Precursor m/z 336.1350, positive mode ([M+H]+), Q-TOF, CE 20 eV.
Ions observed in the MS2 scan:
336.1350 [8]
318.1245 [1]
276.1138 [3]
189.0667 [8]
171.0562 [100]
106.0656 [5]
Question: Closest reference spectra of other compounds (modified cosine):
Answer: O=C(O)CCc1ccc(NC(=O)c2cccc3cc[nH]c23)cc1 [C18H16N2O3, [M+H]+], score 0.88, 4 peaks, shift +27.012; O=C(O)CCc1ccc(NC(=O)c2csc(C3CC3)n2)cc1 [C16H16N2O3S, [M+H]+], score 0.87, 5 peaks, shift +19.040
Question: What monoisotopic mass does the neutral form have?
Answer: 335.1270
Question: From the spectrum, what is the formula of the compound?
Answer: C19H17N3O3
Question: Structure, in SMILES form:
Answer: O=C(O)CCc1ccc(NC(=O)c2ccn(-c3ccccc3)n2)cc1
